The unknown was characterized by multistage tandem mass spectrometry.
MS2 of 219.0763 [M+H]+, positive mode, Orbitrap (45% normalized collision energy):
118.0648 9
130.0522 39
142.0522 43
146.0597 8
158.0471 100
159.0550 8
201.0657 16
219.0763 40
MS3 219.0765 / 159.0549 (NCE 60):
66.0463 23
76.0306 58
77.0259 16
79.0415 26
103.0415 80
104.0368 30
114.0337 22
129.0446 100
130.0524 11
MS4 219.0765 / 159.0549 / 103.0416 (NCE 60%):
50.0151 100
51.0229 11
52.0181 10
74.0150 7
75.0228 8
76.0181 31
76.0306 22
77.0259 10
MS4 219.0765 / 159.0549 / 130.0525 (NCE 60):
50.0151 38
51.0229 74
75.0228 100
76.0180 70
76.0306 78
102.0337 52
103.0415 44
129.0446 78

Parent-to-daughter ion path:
C11H11N2O3+, minus C2H4O2 gives C9H7N2O+, minus CHO gives C8H6N2+
Question: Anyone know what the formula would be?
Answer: C11H10N2O3
Question: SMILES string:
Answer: COc1ccc(-n2ccc(C(=O)O)n2)cc1
